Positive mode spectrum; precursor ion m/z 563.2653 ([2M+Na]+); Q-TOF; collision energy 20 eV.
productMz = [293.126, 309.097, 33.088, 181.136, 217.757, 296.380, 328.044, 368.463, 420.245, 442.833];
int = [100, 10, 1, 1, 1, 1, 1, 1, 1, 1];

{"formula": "C16H18N2O2", "precursor_ion": "C32H36N4NaO4+", "name": "N-methyl-3-[(2-methyl-2,3-dihydro-1H-indol-1-yl)methyl]furan-2-carboxamide", "smiles": "CNC(=O)c1occc1CN1c2ccccc2CC1C"}
